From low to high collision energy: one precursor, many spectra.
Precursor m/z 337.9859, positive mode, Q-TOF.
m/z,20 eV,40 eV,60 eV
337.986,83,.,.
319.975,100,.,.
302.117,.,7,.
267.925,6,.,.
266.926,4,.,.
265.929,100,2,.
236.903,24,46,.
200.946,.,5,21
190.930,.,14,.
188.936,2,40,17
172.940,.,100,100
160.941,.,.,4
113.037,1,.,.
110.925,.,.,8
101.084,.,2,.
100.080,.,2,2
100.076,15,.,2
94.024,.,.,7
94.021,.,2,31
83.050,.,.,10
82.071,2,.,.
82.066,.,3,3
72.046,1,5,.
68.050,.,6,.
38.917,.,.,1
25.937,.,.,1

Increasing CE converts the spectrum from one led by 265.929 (C7H6BrFNO2S+) to one led by 172.940 (C6H3BrF+).
Question: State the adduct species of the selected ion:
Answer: [M+H]+
Question: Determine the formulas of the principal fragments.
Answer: 319.975 C11H12BrFNO2S+, 265.929 C7H6BrFNO2S+, 236.903 C6H3BrFO2S+, 172.940 C6H3BrF+, 100.076 C5H10NO+, 94.021 C6H3F+, 83.050 C5H7O+
Question: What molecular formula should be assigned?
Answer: C11H13BrFNO3S
Question: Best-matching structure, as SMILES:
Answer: O=S(=O)(c1ccc(F)cc1Br)N1CCC(O)CC1
